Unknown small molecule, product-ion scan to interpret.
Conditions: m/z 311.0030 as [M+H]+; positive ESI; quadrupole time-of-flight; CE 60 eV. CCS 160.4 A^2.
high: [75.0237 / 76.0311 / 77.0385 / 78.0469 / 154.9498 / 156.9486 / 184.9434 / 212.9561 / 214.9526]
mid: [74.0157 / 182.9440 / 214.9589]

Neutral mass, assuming [M+H]+: 311.0030 - 1.0073 = 309.9957 Da.
The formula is C12H11BrN2O3 (+1.4 ppm, RDBE 8).
Annotated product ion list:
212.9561 C8H6BrO2+, loss of C4H6N2O
154.9498 C6H4Br+, loss of C6H8N2O3
78.0469 C6H6+, loss of C6H6BrN2O3
76.0311 C6H4+, loss of C6H8BrN2O3
75.0237 C6H3+, loss of C6H9BrN2O3
Fragment-to-structure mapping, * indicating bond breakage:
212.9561 *Cc1cc(Br)c2c(c1)OCO2
Hence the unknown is c12cc(CNC(=O)NCC#C)cc(Br)c1OCO2, corresponding to C12H11BrN2O3.
